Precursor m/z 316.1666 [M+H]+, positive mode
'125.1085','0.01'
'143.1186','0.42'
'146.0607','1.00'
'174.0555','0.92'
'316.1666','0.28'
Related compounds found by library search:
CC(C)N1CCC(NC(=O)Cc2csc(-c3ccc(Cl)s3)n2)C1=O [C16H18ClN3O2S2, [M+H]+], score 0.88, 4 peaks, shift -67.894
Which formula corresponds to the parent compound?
C17H21N3O3
Label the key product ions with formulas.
174.0555 C10H8NO2+; 146.0607 C9H8NO+; 143.1186 C7H15N2O+
Can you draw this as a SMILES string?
CNC(=O)C1CCCN(C(=O)CN2Cc3ccccc3C2=O)C1
Instrument:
Bruker timsTOF Pro 2
Which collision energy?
20 eV
